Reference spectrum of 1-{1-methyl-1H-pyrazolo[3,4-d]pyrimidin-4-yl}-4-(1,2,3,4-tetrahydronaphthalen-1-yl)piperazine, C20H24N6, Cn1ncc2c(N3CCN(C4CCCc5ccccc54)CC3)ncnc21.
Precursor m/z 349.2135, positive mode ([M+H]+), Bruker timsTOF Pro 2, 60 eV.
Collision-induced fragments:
{91.0550, 100}(C7H7+) {103.0549, 3}(C8H7+) {115.0547, 9}(C9H7+) {116.0627, 20}(C9H8+) {129.0707, 15}(C10H9+) {131.0865, 89}(C10H11+) {133.0513, 5}(C6H5N4+) {135.0678, 3}(C6H7N4+) {149.0835, 4} {176.0938, 15}(C8H10N5+) {202.1095, 3}(C10H12N5+) {219.1359, 3}(C10H15N6+)
Collision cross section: 188.2
